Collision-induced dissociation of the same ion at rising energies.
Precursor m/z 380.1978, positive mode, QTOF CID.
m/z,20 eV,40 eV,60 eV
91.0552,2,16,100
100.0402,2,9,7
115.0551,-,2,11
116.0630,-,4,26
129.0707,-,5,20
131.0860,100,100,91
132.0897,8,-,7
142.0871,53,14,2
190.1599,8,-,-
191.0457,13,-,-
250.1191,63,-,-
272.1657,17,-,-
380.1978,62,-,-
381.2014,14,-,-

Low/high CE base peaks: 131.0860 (C10H11+) / 91.0552 (C7H7+).
What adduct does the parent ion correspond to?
[M+H]+
Fragmentation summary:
250.1191 C12H16N3O3+, 191.0457 C9H7N2O3+, 131.0860 C10H11+, 129.0707 C10H9+, 116.0630 C9H8+, 115.0551 C9H7+, 91.0552 C7H7+
Elemental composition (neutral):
C22H25N3O3
State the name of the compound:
3-[3-(furan-3-yl)-1,2,4-oxadiazol-5-yl]-N-propyl-N-(1,2,3,4-tetrahydronaphthalen-2-yl)propanamide
Structure, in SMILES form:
CCCN(C(=O)CCc1nc(-c2ccoc2)no1)C1CCc2ccccc2C1
